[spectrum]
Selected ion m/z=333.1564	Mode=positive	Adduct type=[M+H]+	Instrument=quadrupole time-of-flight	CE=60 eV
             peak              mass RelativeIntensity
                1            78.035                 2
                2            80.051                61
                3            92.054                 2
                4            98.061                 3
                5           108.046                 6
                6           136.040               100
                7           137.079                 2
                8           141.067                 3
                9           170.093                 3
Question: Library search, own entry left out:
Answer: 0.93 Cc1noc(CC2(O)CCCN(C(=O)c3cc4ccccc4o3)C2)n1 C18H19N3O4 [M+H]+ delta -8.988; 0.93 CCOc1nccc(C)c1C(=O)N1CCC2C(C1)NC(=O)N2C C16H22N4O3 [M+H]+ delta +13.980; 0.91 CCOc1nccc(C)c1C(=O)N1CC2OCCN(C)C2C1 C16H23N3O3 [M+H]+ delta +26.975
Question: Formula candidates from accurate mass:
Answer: C8H22ClFN8O3 (+1.1 ppm), C16H20N4O4 (+2.0 ppm), C15H25ClN2O4 (-3.5 ppm), C16H21ClN6 (-7.5 ppm); 47 CHNOPSFCl formulas within 10 ppm
Question: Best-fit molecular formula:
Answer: C16H20N4O4
Question: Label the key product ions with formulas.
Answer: 170.093 C7H12N3O2+, 141.067 C6H9N2O2+, 136.040 C7H6NO2+, 108.046 C6H6NO+, 80.051 C5H6N+
Question: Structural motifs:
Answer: amide; imide; urea; pyridine; piperidine
Question: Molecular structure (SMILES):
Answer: O=C1NC(=O)NC12CCCN(C(=O)c1c(C)ccnc1OCC)C2
